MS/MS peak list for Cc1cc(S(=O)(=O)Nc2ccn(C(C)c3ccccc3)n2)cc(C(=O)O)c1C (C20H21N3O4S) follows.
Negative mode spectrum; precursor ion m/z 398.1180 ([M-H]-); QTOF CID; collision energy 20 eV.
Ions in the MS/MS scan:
intense (over 30%): 169.033,184.044,398.119. moderate (5 to 30%): 168.025,250.066,354.130. faint (up to 5%): 186.104,249.058,273.095.
CCS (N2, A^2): 190.8
